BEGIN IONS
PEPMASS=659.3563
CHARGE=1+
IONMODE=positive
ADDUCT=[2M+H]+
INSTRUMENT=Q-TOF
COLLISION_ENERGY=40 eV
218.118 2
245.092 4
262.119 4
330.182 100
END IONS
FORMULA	C18H23N3O3
SMILES	c1(COc2ccc(C(=O)NC3CCCC3)cc2)nc(C(C)C)no1
